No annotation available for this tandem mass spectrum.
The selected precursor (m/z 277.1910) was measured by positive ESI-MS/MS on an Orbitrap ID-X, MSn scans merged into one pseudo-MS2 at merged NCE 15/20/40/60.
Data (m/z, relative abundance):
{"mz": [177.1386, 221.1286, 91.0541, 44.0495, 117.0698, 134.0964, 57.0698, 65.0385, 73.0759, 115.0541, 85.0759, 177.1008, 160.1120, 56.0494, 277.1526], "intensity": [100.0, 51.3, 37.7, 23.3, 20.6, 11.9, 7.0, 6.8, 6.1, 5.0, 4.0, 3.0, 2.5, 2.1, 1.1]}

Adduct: [M+H]+. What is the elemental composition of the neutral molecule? C16H24N2O2. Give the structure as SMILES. CC(C)(C)OC(=O)N1CCNCC1Cc1ccccc1. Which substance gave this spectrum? (S)-1-Boc-2-benzylpiperazine.
